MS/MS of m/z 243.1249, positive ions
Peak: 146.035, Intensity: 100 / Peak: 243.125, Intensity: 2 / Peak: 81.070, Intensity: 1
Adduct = [M+H]+
Neutral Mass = 242.1168
Formula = C13H14N4O
Precursor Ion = C13H15N4O+
Fragments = 146.035 C7H4N3O+
Smiles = n1cc(C(=O)NC2CC2C2CC2)c2ncccn12
Name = N-[(1S,2R)-[1,1'-bi(cyclopropane)]-2-yl]pyrazolo[1,5-a]pyrimidine-3-carboxamide
Instrument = Bruker timsTOF Pro 2
Collision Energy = 20 eV
